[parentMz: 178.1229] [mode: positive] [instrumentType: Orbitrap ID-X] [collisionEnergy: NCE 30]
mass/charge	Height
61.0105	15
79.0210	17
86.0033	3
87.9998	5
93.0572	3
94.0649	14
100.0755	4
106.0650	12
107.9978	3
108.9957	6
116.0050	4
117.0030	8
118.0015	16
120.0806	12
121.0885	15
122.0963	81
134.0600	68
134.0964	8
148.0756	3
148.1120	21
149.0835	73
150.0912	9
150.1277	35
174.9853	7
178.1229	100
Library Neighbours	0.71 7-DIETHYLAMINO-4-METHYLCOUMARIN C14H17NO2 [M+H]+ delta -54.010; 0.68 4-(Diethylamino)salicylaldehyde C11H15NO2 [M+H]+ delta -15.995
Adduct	[M+H]+
Neutral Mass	177.1154
Formula	C11H15NO
Class	Benzenoids > Benzene and substituted derivatives > Benzoyl derivatives
Smiles	CCN(CC)c1ccc(C=O)cc1
Name	4-(Diethylamino)benzaldehyde
